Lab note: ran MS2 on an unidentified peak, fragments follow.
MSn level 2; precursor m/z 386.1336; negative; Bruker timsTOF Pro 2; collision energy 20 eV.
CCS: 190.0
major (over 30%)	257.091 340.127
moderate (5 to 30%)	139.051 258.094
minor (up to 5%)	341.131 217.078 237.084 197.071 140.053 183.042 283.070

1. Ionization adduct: [M+HCOO]-
2. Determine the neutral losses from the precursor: CH2O2 (formic acid from the adduct) to 340.127
3. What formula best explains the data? C16H18F3N3O2
4. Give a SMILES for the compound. O=C(CNC(=O)NC1CC1)NC1CC1c1ccccc1C(F)(F)F
